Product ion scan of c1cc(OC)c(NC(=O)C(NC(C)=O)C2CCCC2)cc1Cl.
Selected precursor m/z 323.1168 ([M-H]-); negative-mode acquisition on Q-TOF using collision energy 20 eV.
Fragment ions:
**Strong, above 30% of base peak** 140.9987,156.0221,281.1065,323.1173
**Medium, 5-30%** 166.0871,167.9849
